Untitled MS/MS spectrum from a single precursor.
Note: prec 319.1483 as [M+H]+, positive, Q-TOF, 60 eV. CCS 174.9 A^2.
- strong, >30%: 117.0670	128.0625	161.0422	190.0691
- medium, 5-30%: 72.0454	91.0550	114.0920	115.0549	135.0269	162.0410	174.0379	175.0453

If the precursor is [M+H]+, then M = 319.1483 - 1.0073 = 318.1410 Da.
Formula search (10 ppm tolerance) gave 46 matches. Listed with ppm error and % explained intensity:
C8H24FN6O2PS +2.2 ppm, 64%
C17H22N2O2S +2.6 ppm, 79%
C10H22F3N4O2P -7.0 ppm, 58%
C10H19FN8OS +7.4 ppm, 73%
C12H20F2N6S -8.8 ppm, 69%
C17H22N2O2S explains the most fragment signal, so it is taken as the formula (+2.6 ppm, 8 rings plus double bonds).
Given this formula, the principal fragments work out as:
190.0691 C11H12NS+, loss of C6H11NO2
175.0453 C10H9NS+, loss of C7H14NO2
174.0379 C10H8NS+, loss of C7H15NO2
114.0920 C6H12NO+, loss of C11H11NOS
72.0454 C3H6NO+, loss of C14H17NOS
Cleavage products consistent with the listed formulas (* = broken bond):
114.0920 *CCCC(=O)N(C)C
72.0454 *C(=O)N(C)C
Solution: 4-(5-ethyl-2-oxo-4-phenyl-2,3-dihydro-1,3-thiazol-3-yl)-N,N-dimethylbutanamide (C17H22N2O2S), SMILES CCc1sc(=O)n(CCCC(=O)N(C)C)c1-c1ccccc1.
